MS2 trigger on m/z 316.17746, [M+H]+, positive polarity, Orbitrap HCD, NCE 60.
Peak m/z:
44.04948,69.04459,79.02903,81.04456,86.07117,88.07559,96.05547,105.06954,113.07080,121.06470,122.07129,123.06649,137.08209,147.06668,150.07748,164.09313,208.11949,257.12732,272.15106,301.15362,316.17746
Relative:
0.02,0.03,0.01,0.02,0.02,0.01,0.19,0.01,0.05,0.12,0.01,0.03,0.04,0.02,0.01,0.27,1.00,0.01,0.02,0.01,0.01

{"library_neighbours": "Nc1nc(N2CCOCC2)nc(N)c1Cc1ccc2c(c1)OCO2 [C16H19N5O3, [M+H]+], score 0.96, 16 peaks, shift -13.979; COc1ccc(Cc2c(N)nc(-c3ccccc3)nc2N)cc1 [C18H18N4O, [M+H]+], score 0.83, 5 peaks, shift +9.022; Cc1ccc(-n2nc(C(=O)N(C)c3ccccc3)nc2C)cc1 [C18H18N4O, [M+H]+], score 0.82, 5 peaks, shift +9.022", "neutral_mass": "315.1695", "candidate_formulas": "C8H23ClFN9O (+1.2 ppm), C16H21N5O2 (+2.1 ppm), C12H26FNO7 (+2.7 ppm), C15H26ClN3O2 (-3.7 ppm), C13H25ClF3N3 (+4.0 ppm); 11 CHNOPSFCl formulas within 5 ppm", "formula": "C16H21N5O2", "precursor_ion": "C16H22N5O2+", "fragments": "208.11949 C9H14N5O+, 164.09313 C7H10N5+, 123.06649 C5H7N4+, 121.06470 C8H9O+", "smiles": "n1c(N2CCOCC2)nc(N)c(Cc2ccc(OC)cc2)c1N"}
